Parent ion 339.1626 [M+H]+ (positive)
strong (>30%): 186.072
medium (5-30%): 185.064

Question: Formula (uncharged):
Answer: C19H19FN4O
Question: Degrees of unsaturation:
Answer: 12
Question: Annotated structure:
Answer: O=C(NCCn1cccc1)NC(c1ccc(F)cc1)c1ccccn1
Question: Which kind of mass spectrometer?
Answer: Bruker timsTOF Pro 2
Question: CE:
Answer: 40 eV
Question: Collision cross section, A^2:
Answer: 176.1
